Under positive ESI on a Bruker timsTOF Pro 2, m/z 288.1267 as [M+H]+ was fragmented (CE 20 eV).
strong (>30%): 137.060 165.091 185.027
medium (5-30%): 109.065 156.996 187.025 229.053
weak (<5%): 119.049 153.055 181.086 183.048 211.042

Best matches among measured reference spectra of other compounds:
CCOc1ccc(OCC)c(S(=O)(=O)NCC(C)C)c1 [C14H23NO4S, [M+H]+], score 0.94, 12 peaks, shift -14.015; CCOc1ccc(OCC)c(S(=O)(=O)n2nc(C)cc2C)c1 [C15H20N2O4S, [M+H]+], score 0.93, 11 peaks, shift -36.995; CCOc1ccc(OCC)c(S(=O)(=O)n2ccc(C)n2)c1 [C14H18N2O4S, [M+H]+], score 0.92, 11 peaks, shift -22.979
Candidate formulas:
C13H21NO4S (+1.0 ppm), C11H23F2NOS2 (+1.8 ppm), C8H22ClN5O2S (+4.0 ppm), C14H22FNS2 (+5.8 ppm), C17H13N5 (+8.1 ppm); 28 CHNOPSFCl formulas within 10 ppm
Neutral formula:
C13H21NO4S
Q: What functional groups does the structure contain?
sulfonamide, benzene ring
What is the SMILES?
CCOc1ccc(OCC)c(S(=O)(=O)NC(C)C)c1
